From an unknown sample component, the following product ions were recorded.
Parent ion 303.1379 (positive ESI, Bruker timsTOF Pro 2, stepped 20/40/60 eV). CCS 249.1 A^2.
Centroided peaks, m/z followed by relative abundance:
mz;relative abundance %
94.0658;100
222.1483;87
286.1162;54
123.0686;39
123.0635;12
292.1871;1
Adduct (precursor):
[M+NH4]+
Which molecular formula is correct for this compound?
C13H19NO4S
Which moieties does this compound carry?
methoxy; aniline nitrogen; sulfonamide; benzene ring
Inferred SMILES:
COc1cccc(NS(=O)(=O)CC2CCCCO2)c1
